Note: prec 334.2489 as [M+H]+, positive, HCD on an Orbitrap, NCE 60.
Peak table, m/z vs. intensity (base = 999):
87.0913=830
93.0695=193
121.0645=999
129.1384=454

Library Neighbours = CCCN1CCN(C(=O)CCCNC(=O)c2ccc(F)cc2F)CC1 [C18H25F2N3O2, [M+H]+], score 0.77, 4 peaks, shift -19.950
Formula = C19H31N3O2
Precursor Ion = C19H32N3O2+
Fragments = 129.1384 C7H17N2+, 121.0645 C8H9O+, 93.0695 C7H9+, 87.0913 C4H11N2+
Smiles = CC(C)Oc1ccc(C(C)NC(=O)N2CCN(C(C)C)CC2)cc1
